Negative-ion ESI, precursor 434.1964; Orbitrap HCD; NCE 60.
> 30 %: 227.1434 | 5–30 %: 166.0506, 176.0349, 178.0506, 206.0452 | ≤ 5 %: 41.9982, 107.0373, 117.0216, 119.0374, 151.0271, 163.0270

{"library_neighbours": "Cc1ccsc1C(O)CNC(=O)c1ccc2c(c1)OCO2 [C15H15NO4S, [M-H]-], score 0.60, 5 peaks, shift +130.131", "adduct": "[M-H]-", "candidate_formulas": "C21H30ClN5O3 (-0.1 ppm), C17H35ClFNO8 (+0.4 ppm), C21H38ClNO2S2 (+1.0 ppm), C26H29NO5 (-2.1 ppm), C13H35FN7O2PS2 (+4.9 ppm); 65 CHNOPSFCl formulas within 5 ppm", "formula": "C26H29NO5", "fragments": "227.1434 C16H19O-; 206.0452 C10H8NO4-; 178.0506 C9H8NO3-; 176.0349 C9H6NO3-; 166.0506 C8H8NO3-", "class": "Benzoic acids and derivatives", "smiles": "COC(=O)c1ccc(O)c(NC(=O)COc2ccc(C34CC5CC(CC(C5)C3)C4)cc2)c1"}
